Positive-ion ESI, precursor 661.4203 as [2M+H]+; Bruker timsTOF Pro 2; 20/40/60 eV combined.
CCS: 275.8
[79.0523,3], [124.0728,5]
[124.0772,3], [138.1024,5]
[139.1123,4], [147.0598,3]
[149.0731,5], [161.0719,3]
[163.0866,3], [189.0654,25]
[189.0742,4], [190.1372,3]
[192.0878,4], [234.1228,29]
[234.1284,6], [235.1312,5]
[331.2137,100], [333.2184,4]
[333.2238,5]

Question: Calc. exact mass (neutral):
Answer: 330.2056
Question: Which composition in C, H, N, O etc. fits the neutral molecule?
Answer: C18H26N4O2
Question: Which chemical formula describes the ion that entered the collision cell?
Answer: C36H53N8O4+
Question: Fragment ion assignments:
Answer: 331.2137 C18H27N4O2+; 234.1228 C12H16N3O2+; 189.0654 C10H9N2O2+
Question: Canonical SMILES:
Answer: CCN1C(=O)CCC(C(=O)N2CC=C(C)CC2)C1c1ccnn1C
